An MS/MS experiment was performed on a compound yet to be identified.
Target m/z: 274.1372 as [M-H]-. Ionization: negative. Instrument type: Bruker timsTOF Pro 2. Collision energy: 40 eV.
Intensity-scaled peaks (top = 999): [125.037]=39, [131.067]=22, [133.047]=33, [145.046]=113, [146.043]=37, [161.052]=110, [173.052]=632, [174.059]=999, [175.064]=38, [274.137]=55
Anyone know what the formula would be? C15H18FN3O. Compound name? (3S)-N-{[3-(4-fluorophenyl)-1H-pyrazol-4-yl]methyl}oxan-3-amine. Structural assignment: Fc1ccc(-c2n[nH]cc2CNC2CCCOC2)cc1.
